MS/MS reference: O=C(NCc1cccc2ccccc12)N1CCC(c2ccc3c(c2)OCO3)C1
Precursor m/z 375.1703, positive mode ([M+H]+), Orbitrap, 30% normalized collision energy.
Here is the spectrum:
strong (>30%): 141.0696 [C11H9+] 149.0231 218.0812 [C12H12NO3+]
medium (5-30%): 117.0696 [C9H9+] 175.0753 [C11H11O2+] 192.1017 [C11H14NO2+] 375.1704 [C23H23N2O3+]
weak (<5%): 82.0285 [C4H4NO+] 145.0646 [C10H9O+]
